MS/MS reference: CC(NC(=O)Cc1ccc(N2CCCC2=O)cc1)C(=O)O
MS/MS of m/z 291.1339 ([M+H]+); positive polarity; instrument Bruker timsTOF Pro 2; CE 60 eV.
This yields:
strong (>30%): 106.0662 [C7H8N+] 174.0921 [C11H12NO+]
medium (5-30%): 77.0397 [C6H5+] 90.0474 [C7H6+] 91.0553 [C7H7+] 118.0663 [C8H8N+] 119.0740 [C8H9N+] 130.0656 [C9H8N+] 131.0864 [C10H11+] 144.0818 [C10H10N+] 146.0972 [C10H12N+]
CCS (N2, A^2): 163.3
